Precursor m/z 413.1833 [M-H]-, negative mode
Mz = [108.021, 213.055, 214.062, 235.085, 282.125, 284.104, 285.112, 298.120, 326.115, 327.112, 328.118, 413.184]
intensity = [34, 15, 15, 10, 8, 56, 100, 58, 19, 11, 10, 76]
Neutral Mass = 414.1903
Formula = C21H26N4O5
Precursor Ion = C21H25N4O5-
Fragments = 326.115 C17H16N3O4-; 298.120 C16H16N3O3-; 284.104 C15H14N3O3-; 282.125 C16H16N3O2-; 235.085 C10H11N4O3-; 214.062 C11H8N3O2-; 108.021 C4H2N3O-
Neutral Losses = C4H9NO (morpholine) to 326.115
Groups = amide; benzene ring; morpholine; pyrazole
Smiles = O=C(Nc1ccn(CC(=O)N2CCOCC2)n1)c1cccc(OCC2CCCO2)c1
Instrument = Bruker timsTOF Pro 2
Collision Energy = 40 eV
Ccs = 210.8
